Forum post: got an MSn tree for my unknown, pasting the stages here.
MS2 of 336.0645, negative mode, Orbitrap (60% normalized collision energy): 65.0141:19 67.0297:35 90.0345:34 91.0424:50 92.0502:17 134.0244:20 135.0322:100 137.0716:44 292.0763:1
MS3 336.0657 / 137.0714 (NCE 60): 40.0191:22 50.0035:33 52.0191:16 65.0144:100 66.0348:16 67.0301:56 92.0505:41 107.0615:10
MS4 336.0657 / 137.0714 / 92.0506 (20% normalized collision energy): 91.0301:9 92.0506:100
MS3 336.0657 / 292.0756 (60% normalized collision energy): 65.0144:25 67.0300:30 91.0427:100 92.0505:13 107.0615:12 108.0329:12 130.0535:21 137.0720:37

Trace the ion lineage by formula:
C14H14N3O5S-, minus C7H5NO4S gives C7H9N2O-, minus CH3NO gives C6H6N-
C14H14N3O5S-, minus CO2 gives C13H14N3O3S-
Question: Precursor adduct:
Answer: [M-H]-
Question: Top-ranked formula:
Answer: C14H15N3O5S
Question: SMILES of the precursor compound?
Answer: O=C(O)c1ccc(NS(=O)(=O)c2cnn(C3CCOC3)c2)cc1
